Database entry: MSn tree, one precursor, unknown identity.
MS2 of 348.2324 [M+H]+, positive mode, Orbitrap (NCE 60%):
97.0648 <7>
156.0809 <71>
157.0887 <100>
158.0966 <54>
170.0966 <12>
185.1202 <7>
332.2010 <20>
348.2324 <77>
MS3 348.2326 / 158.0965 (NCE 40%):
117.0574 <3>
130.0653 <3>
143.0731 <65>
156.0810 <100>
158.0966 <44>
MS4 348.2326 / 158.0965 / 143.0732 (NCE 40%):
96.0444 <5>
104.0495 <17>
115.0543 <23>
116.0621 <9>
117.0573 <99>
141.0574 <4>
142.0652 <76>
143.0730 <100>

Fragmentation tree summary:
C24H30NO+, minus C13H18O gives C11H12N+, minus CH3 gives C10H9N+
{"formula": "C24H29NO", "class": "Lipids and lipid-like molecules > Steroids and steroid derivatives > Androstane steroids", "smiles": "CC12CCC(=O)C=C1CCC1C2CCC2(C)C(c3cccnc3)=CCC12"}
